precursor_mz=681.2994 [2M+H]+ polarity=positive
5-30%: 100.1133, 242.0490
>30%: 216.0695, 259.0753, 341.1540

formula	C16H24N2O4S
rdbe	6
smiles	CS(=O)(=O)c1ccc(OCCNC(=O)NC2CCCCC2)cc1
instrument	Bruker timsTOF Pro 2
collision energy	40 eV
ccs	245.1
